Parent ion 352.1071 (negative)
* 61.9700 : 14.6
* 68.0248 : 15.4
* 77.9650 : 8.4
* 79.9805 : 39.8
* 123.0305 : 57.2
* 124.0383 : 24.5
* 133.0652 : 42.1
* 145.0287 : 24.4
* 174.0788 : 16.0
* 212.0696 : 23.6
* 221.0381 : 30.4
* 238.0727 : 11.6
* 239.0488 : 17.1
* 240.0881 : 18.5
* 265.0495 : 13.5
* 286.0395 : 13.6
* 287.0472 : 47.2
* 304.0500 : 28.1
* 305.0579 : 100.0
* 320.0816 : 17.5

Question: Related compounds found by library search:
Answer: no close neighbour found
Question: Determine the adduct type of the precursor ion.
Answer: [M-H]-
Question: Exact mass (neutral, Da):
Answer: 353.1158
Question: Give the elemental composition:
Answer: C14H19N5O4S
Question: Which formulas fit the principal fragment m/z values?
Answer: 305.0579 C14H13N2O4S-; 133.0652 C9H9O-; 123.0305 C4H3N4O-
Question: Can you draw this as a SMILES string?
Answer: CC(C)c1cc(OC)c(S(N)(=O)=O)cc1Oc1cnc(N)nc1N
Question: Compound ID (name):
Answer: Gefapixant
Question: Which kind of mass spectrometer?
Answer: Orbitrap ID-X
Question: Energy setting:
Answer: NCE 60
